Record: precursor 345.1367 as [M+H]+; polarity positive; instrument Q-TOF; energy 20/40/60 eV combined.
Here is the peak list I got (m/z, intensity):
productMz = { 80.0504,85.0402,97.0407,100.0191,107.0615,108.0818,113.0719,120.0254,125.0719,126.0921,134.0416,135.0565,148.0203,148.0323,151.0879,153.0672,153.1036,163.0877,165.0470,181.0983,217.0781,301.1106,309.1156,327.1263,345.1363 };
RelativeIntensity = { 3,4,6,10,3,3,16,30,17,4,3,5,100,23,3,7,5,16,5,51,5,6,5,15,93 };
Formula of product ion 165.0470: C8H6FN2O+. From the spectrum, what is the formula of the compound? C17H17FN4O3. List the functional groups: amide, nitrile, benzene ring, pyrazole, aryl fluoride. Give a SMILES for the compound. CCn1cc(OC2COCC2NC(=O)c2ccc(F)c(C#N)c2)cn1.
